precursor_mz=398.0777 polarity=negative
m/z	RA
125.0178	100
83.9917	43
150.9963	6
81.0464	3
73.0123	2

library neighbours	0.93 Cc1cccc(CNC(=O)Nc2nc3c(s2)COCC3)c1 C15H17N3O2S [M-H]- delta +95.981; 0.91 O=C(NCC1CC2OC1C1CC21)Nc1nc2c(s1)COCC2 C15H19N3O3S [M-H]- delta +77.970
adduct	[M-H]-
neutral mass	399.0864
candidate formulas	C13H21NO11S (+3.6 ppm), C17H16F3N3O3S (-3.7 ppm), C11H18ClF4N3O6 (+7.4 ppm); 196 CHNOPSFCl formulas within 10 ppm
formula	C17H16F3N3O3S
fragments	125.0178 C5H5N2S-; 83.9917 C3H2NS-
groups	urea; benzene ring; thiazole; trifluoromethyl
smiles	O=C(Nc1nc2c(s1)COCC2)NC1(c2cccc(OC(F)(F)F)c2)CC1
instrument	Bruker timsTOF Pro 2
collision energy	60 eV
ccs	195.7
